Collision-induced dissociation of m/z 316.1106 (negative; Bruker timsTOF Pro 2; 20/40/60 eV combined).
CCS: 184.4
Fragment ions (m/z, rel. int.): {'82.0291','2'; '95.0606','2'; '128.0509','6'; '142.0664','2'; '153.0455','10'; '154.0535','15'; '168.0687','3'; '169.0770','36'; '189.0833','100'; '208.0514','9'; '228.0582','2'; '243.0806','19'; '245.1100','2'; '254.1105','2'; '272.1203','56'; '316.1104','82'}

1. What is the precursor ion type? [M-H]-
2. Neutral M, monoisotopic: 317.1176
3. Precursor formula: C16H15FN3O3-
4. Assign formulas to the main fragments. 272.1203 C15H15FN3O-; 189.0833 C11H10FN2-; 169.0770 C11H9N2-
5. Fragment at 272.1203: C15H15FN3O-
6. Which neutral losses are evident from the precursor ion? CO2 (carbon dioxide) to 272.1203
7. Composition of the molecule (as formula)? C16H16FN3O3
8. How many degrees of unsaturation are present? 10
9. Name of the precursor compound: 1-[4-(3,5-dimethyl-1H-pyrazol-1-yl)-3-fluorobenzamido]cyclopropane-1-carboxylic acid
10. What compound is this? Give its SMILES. Cc1cc(C)n(-c2ccc(C(=O)NC3(C(=O)O)CC3)cc2F)n1
